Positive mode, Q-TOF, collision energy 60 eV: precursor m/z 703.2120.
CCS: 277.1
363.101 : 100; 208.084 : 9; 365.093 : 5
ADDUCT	[2M+Na]+
FORMULA	C16H16N6OS
FRAGMENTS	363.101 C16H16N6NaOS+
SMILES	CCc1nnc(NC(=O)c2nc(C3CC3)n(-c3ccccc3)n2)s1
